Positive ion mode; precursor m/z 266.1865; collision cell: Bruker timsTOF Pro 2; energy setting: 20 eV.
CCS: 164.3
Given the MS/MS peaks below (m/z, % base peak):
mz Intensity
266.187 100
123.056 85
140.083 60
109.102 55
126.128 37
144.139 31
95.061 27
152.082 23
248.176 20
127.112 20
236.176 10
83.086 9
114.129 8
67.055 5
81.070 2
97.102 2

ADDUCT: [M+H]+
NEUTRAL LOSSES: H2O (water) to 248.176
FORMULA: C14H23N3O2
SMILES: CC(C)C1OCCC1CNC(=O)Cc1cnn(C)c1
